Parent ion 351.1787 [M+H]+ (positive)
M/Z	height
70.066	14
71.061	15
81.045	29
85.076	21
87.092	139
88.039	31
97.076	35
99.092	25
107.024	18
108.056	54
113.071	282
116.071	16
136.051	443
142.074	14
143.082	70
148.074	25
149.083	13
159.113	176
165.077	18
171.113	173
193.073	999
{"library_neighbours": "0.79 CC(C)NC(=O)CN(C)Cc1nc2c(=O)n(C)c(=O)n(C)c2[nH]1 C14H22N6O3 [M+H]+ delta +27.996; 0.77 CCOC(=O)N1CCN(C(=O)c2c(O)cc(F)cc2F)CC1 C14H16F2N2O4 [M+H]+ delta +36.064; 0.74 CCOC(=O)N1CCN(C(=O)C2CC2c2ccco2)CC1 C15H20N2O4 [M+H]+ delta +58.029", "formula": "C15H22N6O4", "smiles": "CCOC(=O)N1CCN(Cc2nc3c([nH]2)c(=O)n(C)c(=O)n3C)CC1", "instrument": "Bruker timsTOF Pro 2", "collision_energy": "40 eV", "ccs": "189.4"}
